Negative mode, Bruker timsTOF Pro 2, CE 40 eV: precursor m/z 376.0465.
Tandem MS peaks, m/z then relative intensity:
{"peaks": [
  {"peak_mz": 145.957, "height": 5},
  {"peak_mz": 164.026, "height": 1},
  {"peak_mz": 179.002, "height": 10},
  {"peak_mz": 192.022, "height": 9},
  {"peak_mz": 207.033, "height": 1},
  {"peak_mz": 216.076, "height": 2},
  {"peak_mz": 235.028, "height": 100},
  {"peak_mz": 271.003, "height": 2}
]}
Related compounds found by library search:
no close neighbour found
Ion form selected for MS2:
[M+HCOO]-
Which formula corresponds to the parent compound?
C13H15Cl2N3O3
Common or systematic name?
2-[1-(3,5-dichloropyridine-4-carbonyl)-3-hydroxypiperidin-3-yl]acetamide
Translate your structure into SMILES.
NC(=O)CC1(O)CCCN(C(=O)c2c(Cl)cncc2Cl)C1
